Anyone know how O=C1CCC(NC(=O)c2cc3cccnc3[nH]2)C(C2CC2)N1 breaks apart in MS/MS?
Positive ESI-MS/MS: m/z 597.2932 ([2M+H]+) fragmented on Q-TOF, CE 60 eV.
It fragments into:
110.094 3
121.066 4
137.107 15
138.091 13
145.039 100
155.117 13
162.069 3
240.113 3
CCS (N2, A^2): 242.7
